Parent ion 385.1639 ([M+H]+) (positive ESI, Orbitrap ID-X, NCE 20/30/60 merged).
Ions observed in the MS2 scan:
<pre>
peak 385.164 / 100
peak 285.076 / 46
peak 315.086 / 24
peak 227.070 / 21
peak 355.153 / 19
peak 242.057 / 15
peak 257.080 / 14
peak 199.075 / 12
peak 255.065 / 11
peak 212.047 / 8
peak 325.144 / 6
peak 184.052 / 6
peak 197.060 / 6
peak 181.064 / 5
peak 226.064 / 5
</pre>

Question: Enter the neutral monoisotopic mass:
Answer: 384.1573
Question: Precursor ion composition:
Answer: C22H25O6+
Question: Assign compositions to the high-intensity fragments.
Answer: 315.086 C17H15O6+; 285.076 C16H13O5+; 227.070 C14H11O3+
Question: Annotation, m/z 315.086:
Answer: C17H15O6+
Question: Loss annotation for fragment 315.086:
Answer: C5H10
Question: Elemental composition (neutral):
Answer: C22H24O6
Question: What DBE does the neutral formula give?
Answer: 11
Question: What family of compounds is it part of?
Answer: Hydrolyzable tannins
Question: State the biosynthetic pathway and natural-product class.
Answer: Shikimates and Phenylpropanoids > Lignans
Question: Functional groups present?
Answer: methoxy, benzene ring
Question: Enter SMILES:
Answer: COc1c2c(cc3c1-c1c(cc4c(c1OC)OCO4)CC(C)C(C)C3)OCO2
Question: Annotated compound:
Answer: Schizandrin C
Question: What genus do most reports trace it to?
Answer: Schisandra
